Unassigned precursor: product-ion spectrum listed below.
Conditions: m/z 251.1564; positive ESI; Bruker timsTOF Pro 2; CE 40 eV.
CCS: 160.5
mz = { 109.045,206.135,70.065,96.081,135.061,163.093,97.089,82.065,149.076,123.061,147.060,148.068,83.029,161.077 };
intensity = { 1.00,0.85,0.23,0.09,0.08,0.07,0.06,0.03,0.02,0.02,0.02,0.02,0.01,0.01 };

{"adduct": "[M+H]+", "formula": "C14H19FN2O", "smiles": "NC(=O)CN1CCC(Cc2ccccc2F)CC1"}
